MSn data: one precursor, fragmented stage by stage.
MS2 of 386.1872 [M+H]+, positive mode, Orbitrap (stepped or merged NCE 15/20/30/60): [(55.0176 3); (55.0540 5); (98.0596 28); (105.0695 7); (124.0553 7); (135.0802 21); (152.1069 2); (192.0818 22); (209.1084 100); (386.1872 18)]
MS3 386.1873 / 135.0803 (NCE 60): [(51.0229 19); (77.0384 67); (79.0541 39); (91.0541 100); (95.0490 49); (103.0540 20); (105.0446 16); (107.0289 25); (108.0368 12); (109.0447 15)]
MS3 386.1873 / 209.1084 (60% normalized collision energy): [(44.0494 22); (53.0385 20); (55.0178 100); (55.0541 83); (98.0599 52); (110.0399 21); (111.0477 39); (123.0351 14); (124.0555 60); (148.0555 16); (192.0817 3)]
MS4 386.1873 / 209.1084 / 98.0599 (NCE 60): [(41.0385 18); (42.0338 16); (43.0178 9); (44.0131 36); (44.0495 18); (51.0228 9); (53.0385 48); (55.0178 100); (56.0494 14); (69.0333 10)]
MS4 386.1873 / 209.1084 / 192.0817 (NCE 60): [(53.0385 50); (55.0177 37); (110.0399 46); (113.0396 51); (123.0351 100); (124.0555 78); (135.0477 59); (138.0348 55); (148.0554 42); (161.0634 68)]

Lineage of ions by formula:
C21H25FN3O3+, minus C12H14FN3O2 gives C9H11O+
C21H25FN3O3+, minus C10H11NO2 gives C11H14FN2O+, minus C6H6FN gives C5H8NO+
C21H25FN3O3+, minus C10H11NO2 gives C11H14FN2O+, minus H3N gives C11H11FNO+
1. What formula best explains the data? C21H24FN3O3
2. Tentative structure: COc1ccc(CCNC(=O)NCC2CC(=O)N(c3ccc(F)cc3)C2)cc1
